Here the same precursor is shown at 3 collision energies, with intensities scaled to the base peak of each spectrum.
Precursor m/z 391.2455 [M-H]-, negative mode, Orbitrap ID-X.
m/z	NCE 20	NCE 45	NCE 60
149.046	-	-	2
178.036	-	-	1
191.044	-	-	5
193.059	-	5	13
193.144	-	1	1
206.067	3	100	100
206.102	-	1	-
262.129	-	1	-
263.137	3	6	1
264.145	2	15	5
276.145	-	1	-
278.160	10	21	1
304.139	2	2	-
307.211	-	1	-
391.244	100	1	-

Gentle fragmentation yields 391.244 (C19H31N6O3-) as the main ion, while stronger fragmentation makes 206.067 (C8H8N5O2-) the main ion.
1. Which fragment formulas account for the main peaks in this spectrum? 278.160 C13H20N5O2-; 264.145 C12H18N5O2-; 206.067 C8H8N5O2-; 193.059 C7H7N5O2-
2. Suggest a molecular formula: C19H32N6O3
3. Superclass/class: Purines and purine derivatives
4. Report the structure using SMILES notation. CC(C)CCNC(=O)Cn1c(NCCC(C)C)nc2c1c(=O)n(C)c(=O)n2C
